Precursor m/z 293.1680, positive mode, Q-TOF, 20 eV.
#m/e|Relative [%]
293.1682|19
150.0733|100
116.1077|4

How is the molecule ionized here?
[M+H]+
Formula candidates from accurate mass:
C15H26ClFO2 (+0.6 ppm), C14H26FO3P (+1.2 ppm), C13H22F2N2O3 (+3.0 ppm), C14H29O2PS (-6.4 ppm); 17 CHNOPSFCl formulas within 10 ppm
Formula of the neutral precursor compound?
C13H22F2N2O3
Write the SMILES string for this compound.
O1CCCCC1CNC(=O)C1COCCN1CC(F)F
